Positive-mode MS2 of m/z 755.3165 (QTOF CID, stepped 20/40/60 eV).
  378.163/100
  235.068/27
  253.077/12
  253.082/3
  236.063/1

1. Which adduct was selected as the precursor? [2M+H]+
2. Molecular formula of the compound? C19H21F2N3O3
3. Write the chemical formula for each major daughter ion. 378.163 C19H22F2N3O3+; 235.068 C12H9F2N2O+
4. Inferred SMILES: c1(F)ccc(-n2nc(C)c(C(=O)OCC(=O)NC3CCCC3)c2C)c(F)c1
5. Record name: (cyclopentylcarbamoyl)methyl 1-(2,4-difluorophenyl)-3,5-dimethyl-1H-pyrazole-4-carboxylate
